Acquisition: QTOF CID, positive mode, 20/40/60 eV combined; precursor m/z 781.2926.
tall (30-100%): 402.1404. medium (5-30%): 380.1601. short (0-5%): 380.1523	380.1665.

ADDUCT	[2M+Na]+
NEUTRAL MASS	379.1508
FORMULA	C19H20F3N3O2
PRECURSOR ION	C38H40F6N6NaO4+
